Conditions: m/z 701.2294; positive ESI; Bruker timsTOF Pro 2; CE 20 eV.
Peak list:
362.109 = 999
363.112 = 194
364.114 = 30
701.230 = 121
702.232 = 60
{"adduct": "[2M+Na]+", "formula": "C16H16F3N3O2", "precursor_ion": "C32H32F6N6NaO4+", "rdbe": "9"}
